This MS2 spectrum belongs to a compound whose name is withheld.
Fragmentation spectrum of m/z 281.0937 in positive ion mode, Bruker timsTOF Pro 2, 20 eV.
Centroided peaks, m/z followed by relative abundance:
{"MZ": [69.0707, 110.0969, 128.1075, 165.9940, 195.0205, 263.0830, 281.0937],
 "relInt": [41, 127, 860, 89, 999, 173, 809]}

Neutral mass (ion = [M+H]+): 281.0937 - 1.0073 = 280.0864 Da.
Accurate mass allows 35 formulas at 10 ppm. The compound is C11H15F3N2OS (+2.5 ppm, 4 rings plus double bonds).
Assign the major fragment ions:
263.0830 C11H14F3N2S+, loss of water (H2O)
195.0205 C6H6F3N2S+, loss of C5H10O
165.9940 C5H3F3NS+, loss of C6H13NO
128.1075 C7H14NO+, loss of C4H2F3NS
110.0969 C7H12N+, loss of C4H4F3NOS
Candidate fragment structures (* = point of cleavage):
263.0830 *C(C)(C)C1CN(Cc2ncc(C(F)(F)F)s2)C1
165.9940 *Cc1ncc(C(F)(F)F)s1
128.1075 *CN1CC(C(C)(C)O)C1
110.0969 *CN1CC(C(*)(C)C)C1
We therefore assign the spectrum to CC(C)(O)C1CN(Cc2ncc(C(F)(F)F)s2)C1, a compound of formula C11H15F3N2OS.
